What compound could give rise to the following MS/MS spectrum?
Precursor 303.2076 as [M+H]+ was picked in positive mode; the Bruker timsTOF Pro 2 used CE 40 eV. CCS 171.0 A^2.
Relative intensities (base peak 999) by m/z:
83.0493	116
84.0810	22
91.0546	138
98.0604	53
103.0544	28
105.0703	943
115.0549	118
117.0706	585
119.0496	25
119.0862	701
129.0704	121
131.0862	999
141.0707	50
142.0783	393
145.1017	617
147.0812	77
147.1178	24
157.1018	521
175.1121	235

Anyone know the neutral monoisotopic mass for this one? 302.1994. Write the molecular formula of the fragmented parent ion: C18H27N2O2+. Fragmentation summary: 131.0862 C10H11+; 119.0862 C9H11+; 105.0703 C8H9+. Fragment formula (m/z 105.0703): C8H9+. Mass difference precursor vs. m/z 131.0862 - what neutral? C8H16N2O2. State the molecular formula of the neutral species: C18H26N2O2. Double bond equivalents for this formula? 7. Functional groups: amide, primary amine, benzene ring. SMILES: Cc1ccccc1C1(C(=O)NCC2CC(N)C2)CCOCC1.
